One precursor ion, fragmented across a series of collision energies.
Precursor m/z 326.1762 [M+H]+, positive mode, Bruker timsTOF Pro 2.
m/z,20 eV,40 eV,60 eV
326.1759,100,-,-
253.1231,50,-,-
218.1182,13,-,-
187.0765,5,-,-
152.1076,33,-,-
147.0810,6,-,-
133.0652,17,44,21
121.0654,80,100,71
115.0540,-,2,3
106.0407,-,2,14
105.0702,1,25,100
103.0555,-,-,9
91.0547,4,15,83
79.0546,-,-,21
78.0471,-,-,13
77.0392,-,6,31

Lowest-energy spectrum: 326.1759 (C20H24NO3+) on top. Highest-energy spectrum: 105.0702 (C8H9+) on top.
{"fragments": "218.1182 C13H16NO2+, 152.1076 C9H14NO+, 133.0652 C9H9O+, 121.0654 C8H9O+, 106.0407 C7H6O+, 105.0702 C8H9+, 91.0547 C7H7+, 79.0546 C6H7+", "formula": "C20H23NO3", "smiles": "COc1cccc(CN(C)C(=O)CC2CCOc3ccccc32)c1"}
